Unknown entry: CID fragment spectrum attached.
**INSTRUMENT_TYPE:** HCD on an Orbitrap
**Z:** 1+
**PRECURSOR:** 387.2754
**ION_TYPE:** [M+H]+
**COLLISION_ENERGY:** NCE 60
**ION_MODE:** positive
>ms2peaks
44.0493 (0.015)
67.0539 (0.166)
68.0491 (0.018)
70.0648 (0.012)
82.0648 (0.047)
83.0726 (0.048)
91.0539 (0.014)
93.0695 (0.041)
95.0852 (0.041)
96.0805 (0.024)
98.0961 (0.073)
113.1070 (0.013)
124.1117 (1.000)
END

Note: [M+H]+ assumed; M = 387.2754 - 1.0073 = 386.2681 Da.
Got 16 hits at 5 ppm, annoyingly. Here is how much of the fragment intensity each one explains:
C22H34N4O2 -0.1 ppm, 100%
C15H34N10S -1.9 ppm, 100%
C17H35ClN8 +2.1 ppm, 100%
C19H35FN4O3 -3.1 ppm, 100%
Candidates C22H34N4O2 and C15H34N10S share identical fragment coverage; final call C22H34N4O2 (-0.1 ppm, RDBE 8).
Observed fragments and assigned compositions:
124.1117 C8H14N+, loss of C14H21N3O2
98.0961 C6H12N+, loss of C16H23N3O2
95.0852 C7H11+, loss of C15H24N4O2
93.0695 C7H9+, loss of C15H26N4O2
83.0726 C5H9N+, loss of C17H26N3O2
82.0648 C5H8N+, loss of C17H27N3O2
67.0539 C5H7+, loss of C17H28N4O2
Each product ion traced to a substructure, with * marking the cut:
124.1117 *C1CC2CCC(C1)N2C
93.0695 *Cc1cccc(*)c1
83.0726 *C1CCC(*)N1C
82.0648 *C1CCC(*)N1C
Spectrum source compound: COc1cccc(CCNC(=O)N2CCN(C3CC4CCC(C3)N4C)CC2)c1, C22H34N4O2.
